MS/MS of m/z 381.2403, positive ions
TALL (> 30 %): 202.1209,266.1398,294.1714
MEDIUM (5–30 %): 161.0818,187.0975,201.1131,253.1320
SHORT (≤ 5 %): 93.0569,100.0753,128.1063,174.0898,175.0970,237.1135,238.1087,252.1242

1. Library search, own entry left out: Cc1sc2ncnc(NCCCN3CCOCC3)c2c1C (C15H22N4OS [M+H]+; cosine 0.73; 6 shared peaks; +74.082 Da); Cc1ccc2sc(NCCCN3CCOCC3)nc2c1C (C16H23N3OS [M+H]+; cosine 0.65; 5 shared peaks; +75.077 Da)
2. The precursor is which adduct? [M+H]+
3. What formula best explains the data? C21H28N6O
4. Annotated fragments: 294.1714 C17H20N5+, 266.1398 C15H16N5+, 202.1209 C11H14N4+
5. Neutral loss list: C4H9NO (morpholine) to 294.1714
6. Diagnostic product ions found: 100.0753 = methylene-morpholinium
7. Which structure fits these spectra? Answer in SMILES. Cc1c(C)n(Cc2ccncc2)c2ncnc(NCCCN3CCOCC3)c12
8. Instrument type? Orbitrap ID-X
9. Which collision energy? NCE 60
